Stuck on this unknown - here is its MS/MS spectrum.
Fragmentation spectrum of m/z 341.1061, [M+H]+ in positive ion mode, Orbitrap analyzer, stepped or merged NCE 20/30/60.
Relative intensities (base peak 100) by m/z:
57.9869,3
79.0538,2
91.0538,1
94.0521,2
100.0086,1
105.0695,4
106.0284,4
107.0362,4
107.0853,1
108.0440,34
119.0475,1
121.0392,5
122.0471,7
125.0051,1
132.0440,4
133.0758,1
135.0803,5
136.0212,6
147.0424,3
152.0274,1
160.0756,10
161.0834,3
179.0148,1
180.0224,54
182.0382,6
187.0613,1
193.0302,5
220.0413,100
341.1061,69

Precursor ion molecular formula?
C17H17N4O2S+
From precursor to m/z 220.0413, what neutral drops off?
C8H9O
Write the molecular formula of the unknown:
C17H16N4O2S
What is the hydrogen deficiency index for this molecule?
12
Q: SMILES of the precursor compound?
Cc1ccc(OCc2nn3c(-c4ccoc4C)nnc3s2)cc1C
